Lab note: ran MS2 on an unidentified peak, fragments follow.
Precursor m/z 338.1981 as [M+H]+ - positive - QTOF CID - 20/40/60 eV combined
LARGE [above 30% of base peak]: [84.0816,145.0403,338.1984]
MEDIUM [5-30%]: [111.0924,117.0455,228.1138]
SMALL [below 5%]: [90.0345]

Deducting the [M+H]+ adduct from the precursor gives 338.1981 - 1.0073 = 337.1908 Da.
Candidates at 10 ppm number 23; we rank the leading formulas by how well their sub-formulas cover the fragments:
C19H23N5O +1.7 ppm, 100%
C14H23F4N5 +5.5 ppm, 94%
C16H24FN5O2 -1.7 ppm, 87%
C17H28N3O2P -3.2 ppm, 87%
C16H27N5OS -8.3 ppm, 87%
Since C19H23N5O explains more fragment intensity than any rival, it was chosen (+1.7 ppm, RDBE 11).
Fragment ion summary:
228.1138 C13H14N3O+, loss of C6H10N2
145.0403 C8H5N2O+, loss of C11H19N3
117.0455 C7H5N2+, loss of C12H19N3O
111.0924 C6H11N2+, loss of C13H13N3O
84.0816 C5H10N+, loss of C14H14N4O; tetrahydropyridinium (piperidine type)
Bond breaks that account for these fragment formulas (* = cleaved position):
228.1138 *C1CCCN(C(=O)c2c[nH]c3ncccc23)C1
145.0403 *C(=O)c1c[nH]c2ncccc12
117.0455 *c1c[nH]c2ncccc12
111.0924 *n1ccnc1C(C)C
With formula C19H23N5O, the structure that explains the spectrum is CC(C)c1nccn1C1CCCN(C(=O)c2c[nH]c3ncccc23)C1.
